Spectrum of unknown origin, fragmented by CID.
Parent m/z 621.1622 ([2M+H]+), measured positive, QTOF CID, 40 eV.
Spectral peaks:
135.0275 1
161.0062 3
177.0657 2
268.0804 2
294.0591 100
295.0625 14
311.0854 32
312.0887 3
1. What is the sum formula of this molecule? C17H14N2O2S
2. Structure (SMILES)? c1ccc2c(C(=O)Nc3cc(C(N)=O)ccc3C)csc2c1
